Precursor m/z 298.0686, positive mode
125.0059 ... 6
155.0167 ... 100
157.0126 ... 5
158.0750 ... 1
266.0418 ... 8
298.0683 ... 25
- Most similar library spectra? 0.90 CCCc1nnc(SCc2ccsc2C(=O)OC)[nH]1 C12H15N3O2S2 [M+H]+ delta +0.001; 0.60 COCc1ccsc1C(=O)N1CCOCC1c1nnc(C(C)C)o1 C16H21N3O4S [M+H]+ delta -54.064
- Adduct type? [M+H]+
- Give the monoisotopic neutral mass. 297.0606
- Candidate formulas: C12H15N3O2S2 (+2.5 ppm), C10H12N5O4P (-4.6 ppm), C11H11N3O7 (+5.5 ppm); 51 CHNOPSFCl formulas within 10 ppm
- Chemical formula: C12H15N3O2S2
- Neutral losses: CH4O (methanol) to 266.0418
- Give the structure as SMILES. CCc1nnc(SCc2ccsc2C(=O)OC)n1C
- Which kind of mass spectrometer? Bruker timsTOF Pro 2
- Energy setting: 20 eV
- CCS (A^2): 162.7
